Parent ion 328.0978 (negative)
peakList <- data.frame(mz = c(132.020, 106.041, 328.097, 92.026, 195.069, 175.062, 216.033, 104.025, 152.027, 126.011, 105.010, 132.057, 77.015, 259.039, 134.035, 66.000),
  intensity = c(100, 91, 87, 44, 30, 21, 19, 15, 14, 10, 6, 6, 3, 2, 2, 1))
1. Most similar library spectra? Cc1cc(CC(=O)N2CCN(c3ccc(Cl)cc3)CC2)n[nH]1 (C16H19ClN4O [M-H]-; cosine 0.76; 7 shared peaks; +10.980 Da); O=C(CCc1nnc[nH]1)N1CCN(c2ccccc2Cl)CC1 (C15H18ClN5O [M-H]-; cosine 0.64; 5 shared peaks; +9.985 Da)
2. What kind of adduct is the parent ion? [M-H]-
3. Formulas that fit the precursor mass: C11H13F2N7O3 (+0.9 ppm), C8H18Cl2FN9 (+1.4 ppm), C16H16ClN5O (+2.2 ppm), C9H21ClN5O4P (+9.4 ppm); 61 CHNOPSFCl formulas within 10 ppm
4. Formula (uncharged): C16H16ClN5O
5. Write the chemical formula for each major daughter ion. 195.069 C10H12ClN2-; 175.062 C8H7N4O-; 132.020 C6H2N3O-; 106.041 C5H4N3-; 92.026 C4H2N3-
6. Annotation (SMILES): N#Cc1nccn1CC(=O)N1CCN(c2cccc(Cl)c2)CC1
7. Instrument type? Bruker timsTOF Pro 2
8. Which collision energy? 20/40/60 eV combined
9. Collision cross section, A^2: 182.2
